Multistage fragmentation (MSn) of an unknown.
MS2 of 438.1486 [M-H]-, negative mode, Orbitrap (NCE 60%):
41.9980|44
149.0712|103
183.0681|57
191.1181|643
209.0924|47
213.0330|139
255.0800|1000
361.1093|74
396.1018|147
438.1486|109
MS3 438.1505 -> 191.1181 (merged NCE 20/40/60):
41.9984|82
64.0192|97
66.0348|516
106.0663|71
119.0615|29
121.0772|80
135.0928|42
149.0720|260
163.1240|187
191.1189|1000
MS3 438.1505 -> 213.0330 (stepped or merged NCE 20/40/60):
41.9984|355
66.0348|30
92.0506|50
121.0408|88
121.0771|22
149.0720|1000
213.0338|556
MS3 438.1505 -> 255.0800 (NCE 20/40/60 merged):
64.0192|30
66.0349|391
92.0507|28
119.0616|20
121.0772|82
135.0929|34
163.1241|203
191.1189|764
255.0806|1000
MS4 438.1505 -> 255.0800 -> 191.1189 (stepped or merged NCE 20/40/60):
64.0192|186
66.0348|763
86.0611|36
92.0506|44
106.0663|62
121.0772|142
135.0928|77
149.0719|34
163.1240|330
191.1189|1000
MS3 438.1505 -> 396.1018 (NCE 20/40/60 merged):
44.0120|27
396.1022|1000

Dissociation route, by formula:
C23H24N3O4S- -(C12H9NO3S)-> C11H15N2O-
C23H24N3O4S- -(C15H15NO)-> C8H9N2O3S-
C23H24N3O4S- -(C12H9NO)-> C11H15N2O3S- -(O2S)-> C11H15N2O-
C23H24N3O4S- -(C3H6)-> C20H18N3O4S-
1. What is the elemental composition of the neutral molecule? C23H25N3O4S
2. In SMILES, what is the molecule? CC(C)N1CCCn2cc(S(=O)(=O)Nc3ccc(Oc4ccccc4)cc3)cc2C1=O
3. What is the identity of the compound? 1-OXO-N-(4-PHENOXYPHENYL)-2-(PROPAN-2-YL)-1H,2H,3H,4H,5H-PYRROLO[1,2-A][1,4]DIAZEPINE-8-SULFONAMIDE
